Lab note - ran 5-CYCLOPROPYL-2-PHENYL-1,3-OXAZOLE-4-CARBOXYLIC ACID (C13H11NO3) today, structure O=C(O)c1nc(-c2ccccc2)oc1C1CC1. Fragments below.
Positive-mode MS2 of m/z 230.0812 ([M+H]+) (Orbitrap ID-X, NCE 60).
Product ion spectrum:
41.039 <88>; 53.039 <582>; 55.018 <169>; 69.033 <225>; 78.034 <34>; 81.033 <77>; 89.039 <33>; 95.049 <69>; 96.044 <59>; 103.054 <553>; 104.049 <999>; 105.034 <62>; 115.054 <124>; 116.049 <160>; 128.062 <174>; 129.070 <189>; 144.044 <40>; 145.065 <34>; 156.081 <82>; 184.076 <306>.
